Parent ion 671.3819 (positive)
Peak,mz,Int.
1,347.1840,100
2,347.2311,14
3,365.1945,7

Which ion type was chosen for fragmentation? [2M+Na]+. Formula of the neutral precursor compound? C19H24N4O. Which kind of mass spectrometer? Bruker timsTOF Pro 2. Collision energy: 20 eV. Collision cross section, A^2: 258.1.
